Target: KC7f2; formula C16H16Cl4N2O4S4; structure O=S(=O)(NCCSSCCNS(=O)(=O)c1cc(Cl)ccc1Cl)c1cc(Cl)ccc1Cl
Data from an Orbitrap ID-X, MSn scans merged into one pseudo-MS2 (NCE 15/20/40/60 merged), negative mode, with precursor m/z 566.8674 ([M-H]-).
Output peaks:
77.9651 (61, NO2S-), 111.0005 (54, C6H4Cl-), 144.9615 (280, C6H3Cl2-), 146.0068 (50), 150.0114 (66), 159.9721 (102), 174.9622 (100, C6H4ClO2S-), 180.9756 (46), 181.9834 (154), 190.9488 (71), 208.9229 (134), 213.9730 (146, C8H5ClNO2S-), 219.9291 (356), 223.9337 (161), 244.9368 (38), 245.9446 (999, C8H5ClNO2S2-), 247.9603 (240, C8H7ClNO2S2-), 279.9321 (89, C8H7ClNO2S3-), 281.9210 (826, C8H6Cl2NO2S2-), 566.8650 (141, C16H15Cl4N2O4S4-)
